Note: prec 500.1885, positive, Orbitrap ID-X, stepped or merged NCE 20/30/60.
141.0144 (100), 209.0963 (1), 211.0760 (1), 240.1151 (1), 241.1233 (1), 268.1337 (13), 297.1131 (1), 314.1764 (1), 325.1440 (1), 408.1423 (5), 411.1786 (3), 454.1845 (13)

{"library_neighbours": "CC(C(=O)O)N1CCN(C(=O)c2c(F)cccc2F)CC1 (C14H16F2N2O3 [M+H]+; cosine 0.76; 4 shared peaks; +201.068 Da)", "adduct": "[M+H]+", "neutral_mass": "499.1806", "formula": "C27H27F2NO6", "fragments": "454.1845 C26H26F2NO4+; 408.1423 C24H20F2NO3+; 268.1337 C17H18NO2+; 141.0144 C7H3F2O+", "rdbe": "14", "smiles": "CCOCc1cc(OC)c(-c2ccc(CC(NC(=O)c3c(F)cccc3F)C(=O)O)cc2)c(OC)c1", "name": "Firategrast"}
